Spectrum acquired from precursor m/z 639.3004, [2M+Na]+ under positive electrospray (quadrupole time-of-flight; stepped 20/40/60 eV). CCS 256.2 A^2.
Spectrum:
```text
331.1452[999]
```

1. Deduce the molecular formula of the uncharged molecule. C16H24N2O2S
2. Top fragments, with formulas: 331.1452 C16H24N2NaO2S+
3. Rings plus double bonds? 6
